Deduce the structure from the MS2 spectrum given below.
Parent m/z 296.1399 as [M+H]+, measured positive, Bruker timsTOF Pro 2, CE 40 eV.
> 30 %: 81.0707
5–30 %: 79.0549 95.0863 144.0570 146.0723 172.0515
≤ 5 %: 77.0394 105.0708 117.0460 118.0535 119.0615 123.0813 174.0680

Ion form [M+H]+; neutral M computed as 296.1399 - 1.0073 = 295.1326.
Filtering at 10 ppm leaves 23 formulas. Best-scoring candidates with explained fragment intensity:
C10H17N9S -0.5 ppm, 100%
C17H17N3O2 +1.9 ppm, 100%
C14H18FN3O3 -2.0 ppm, 100%
The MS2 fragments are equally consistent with C17H17N3O2 and with C10H17N9S; C17H17N3O2 is the formula (+1.9 ppm, RDBE 11).
The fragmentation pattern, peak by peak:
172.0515 C9H6N3O+, loss of C8H12O
146.0723 C8H8N3+, loss of C9H10O2
144.0570 C8H6N3+, loss of C9H12O2
95.0863 C7H11+, loss of C10H7N3O2
81.0707 C6H9+, loss of C11H9N3O2
79.0549 C6H7+, loss of C11H11N3O2
77.0394 C6H5+, loss of C11H13N3O2; phenyl
Substructures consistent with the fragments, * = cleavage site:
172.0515 *N1CC(=O)Nc2ccc(C#N)cc21
95.0863 *CC1CCC2CC12
81.0707 *C1CCC2CC12
79.0549 *C1CCC2CC12
This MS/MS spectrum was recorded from N#Cc1ccc2c(c1)N(C(=O)CC1CCC3CC13)CC(=O)N2, which has the formula C17H17N3O2.
